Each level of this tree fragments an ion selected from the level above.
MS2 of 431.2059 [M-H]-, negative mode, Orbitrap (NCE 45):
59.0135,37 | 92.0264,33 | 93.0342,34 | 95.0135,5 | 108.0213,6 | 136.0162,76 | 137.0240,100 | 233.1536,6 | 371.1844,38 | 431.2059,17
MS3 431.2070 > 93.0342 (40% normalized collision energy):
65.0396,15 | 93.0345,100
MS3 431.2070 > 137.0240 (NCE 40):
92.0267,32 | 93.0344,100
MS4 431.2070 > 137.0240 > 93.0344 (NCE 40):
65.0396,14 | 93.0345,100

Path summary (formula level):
C24H31O7- -(C18H26O6)-> C6H5O-
C24H31O7- -(C17H26O4)-> C7H5O3- -(CO2)-> C6H5O-
1. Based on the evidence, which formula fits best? C24H32O7
2. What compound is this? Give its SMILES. OC1(C(C)C)CC(OC(C)=O)C2(C)CC3OC3(C)CC(OC(=O)c3ccc(O)cc3)C21
